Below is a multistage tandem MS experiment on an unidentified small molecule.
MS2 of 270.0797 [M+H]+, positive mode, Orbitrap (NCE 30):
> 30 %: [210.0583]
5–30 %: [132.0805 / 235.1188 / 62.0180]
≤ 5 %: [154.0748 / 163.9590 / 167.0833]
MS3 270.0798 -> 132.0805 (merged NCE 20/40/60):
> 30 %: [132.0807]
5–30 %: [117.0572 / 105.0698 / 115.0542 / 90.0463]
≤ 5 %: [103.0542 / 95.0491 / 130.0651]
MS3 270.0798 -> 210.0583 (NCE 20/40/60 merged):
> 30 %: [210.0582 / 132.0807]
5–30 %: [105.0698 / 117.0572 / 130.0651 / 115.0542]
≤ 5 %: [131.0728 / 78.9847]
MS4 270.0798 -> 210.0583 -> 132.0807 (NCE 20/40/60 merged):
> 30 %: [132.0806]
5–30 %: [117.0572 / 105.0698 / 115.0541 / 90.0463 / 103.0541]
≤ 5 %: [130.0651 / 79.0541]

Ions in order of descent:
C12H16NO4S+ -(C3H6O4S)-> C9H10N+
C12H16NO4S+ -(C2H4O2)-> C10H12NO2S+ -(CH2O2S)-> C9H10N+
Elemental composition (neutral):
C12H15NO4S
Assigned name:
2-(2-methanesulfonyl-1,2,3,4-tetrahydroisoquinolin-1-yl)acetic acid
Top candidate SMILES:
CS(=O)(=O)N1CCc2ccccc2C1CC(=O)O
